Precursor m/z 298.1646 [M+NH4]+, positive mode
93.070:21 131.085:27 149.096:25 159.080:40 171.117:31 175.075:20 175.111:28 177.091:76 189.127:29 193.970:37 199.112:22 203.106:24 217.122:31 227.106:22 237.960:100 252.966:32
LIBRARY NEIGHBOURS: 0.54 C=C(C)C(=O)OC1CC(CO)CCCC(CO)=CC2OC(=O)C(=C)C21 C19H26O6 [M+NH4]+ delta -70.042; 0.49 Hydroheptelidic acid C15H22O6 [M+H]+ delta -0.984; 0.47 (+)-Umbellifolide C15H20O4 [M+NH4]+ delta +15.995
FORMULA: C15H20O5
FRAGMENTS: 217.122 C14H17O2+, 177.091 C11H13O2+, 159.080 C11H11O+
RDBE: 6
CLASS: Lipids and lipid-like molecules > Prenol lipids
NP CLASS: Terpenoids > Sesquiterpenoids > Arteminisin
SMILES: C=C1C(=O)OC2OC3(C)CCC4C(C)CCC1C24OO3
NAME: Artemisitene
INSTRUMENT: Orbitrap ID-X
COLLISION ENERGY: 20% (normalized)
